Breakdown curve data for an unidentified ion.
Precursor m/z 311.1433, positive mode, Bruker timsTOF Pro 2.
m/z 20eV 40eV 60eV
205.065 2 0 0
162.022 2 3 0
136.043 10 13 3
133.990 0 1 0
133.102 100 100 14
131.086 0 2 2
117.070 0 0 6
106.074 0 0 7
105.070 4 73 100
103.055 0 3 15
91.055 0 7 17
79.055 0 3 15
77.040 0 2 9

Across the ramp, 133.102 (C10H13+) is the base peak at the low end and 105.070 (C8H9+) at the high end.
{"adduct": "[M+H]+", "fragments": "136.043 C4H10NO2S+, 133.102 C10H13+, 105.070 C8H9+, 103.055 C8H7+, 91.055 C7H7+, 79.055 C6H7+", "formula": "C15H22N2O3S", "name": "N-[1-(4-ethylphenyl)ethyl]-1,1-dioxo-1lambda6-thiomorpholine-4-carboxamide", "smiles": "CCc1ccc(C(C)NC(=O)N2CCS(=O)(=O)CC2)cc1"}
